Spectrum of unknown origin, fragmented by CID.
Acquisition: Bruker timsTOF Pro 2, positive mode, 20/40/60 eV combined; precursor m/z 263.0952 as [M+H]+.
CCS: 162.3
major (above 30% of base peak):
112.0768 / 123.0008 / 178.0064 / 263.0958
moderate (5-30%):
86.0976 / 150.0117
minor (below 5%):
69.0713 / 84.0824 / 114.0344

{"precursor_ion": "C14H16ClN2O+", "fragments": "178.0064 C9H5ClNO+; 112.0768 C6H10NO+; 86.0976 C5H12N+", "neutral_losses": "C5H11N (piperidine) to 178.0064", "formula": "C14H15ClN2O", "rdbe": "8", "smiles": "O=C(c1cc2cc(Cl)ccc2[nH]1)N1CCCCC1"}
